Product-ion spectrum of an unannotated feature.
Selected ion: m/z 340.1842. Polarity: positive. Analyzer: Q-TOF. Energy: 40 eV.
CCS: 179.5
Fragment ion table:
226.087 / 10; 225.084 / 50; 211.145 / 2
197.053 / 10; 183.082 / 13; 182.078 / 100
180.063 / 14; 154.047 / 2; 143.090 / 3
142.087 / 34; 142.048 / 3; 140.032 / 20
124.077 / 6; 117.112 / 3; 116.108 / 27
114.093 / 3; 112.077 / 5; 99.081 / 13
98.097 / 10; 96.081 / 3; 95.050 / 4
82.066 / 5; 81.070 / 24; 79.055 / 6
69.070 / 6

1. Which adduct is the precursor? [M+H]+
2. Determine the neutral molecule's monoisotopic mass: 339.1758
3. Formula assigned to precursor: C17H24F2N3O2+
4. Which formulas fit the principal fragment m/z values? 225.084 C11H11F2N2O+; 182.078 C10H10F2N+; 142.087 C7H12NO2+
5. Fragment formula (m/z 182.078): C10H10F2N+
6. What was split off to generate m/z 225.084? C6H13NO
7. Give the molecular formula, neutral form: C17H23F2N3O2
8. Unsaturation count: 7
9. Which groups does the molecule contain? alcohol, aniline nitrogen, urea, benzene ring, piperidine, pyrrolidine, aryl fluoride
10. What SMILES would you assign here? O=C(NC1CCN(c2c(F)cccc2F)C1)N1CCC(CO)CC1
